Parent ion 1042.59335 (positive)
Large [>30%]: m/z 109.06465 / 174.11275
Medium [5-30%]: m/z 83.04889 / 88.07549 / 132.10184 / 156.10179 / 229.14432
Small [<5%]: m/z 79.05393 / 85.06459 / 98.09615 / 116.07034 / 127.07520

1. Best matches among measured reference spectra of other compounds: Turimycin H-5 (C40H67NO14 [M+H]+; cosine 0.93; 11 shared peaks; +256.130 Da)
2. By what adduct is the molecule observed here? [M+H]+
3. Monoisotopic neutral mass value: 1041.5872
4. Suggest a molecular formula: C53H87NO19
5. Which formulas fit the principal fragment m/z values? 229.14432 C12H21O4+, 127.07520 C7H11O2+, 109.06465 C7H9O+, 88.07549 C4H10NO+, 85.06459 C5H9O+, 83.04889 C5H7O+
6. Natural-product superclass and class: Polyketides > Macrolides > Tylosins
7. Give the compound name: Tylvalosin
8. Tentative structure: CCC1OC(=O)CC(OC(C)=O)C(C)C(OC2OC(C)C(OC3CC(C)(O)C(OC(=O)CC(C)C)C(C)O3)C(N(C)C)C2O)C(CC=O)CC(C)C(=O)C=CC(C)=CC1COC1OC(C)C(O)C(OC)C1OC
9. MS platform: Orbitrap ID-X
10. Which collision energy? 30% (normalized)
